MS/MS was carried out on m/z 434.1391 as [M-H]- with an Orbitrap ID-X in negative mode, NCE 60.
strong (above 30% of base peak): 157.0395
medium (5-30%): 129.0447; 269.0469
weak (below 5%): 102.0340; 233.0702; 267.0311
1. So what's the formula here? C23H22ClN5O2
2. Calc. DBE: 15
3. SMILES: Cc1nn(C)c(C)c1CNC(=O)c1[nH]c2ccccc2c1NC(=O)c1ccc(Cl)cc1
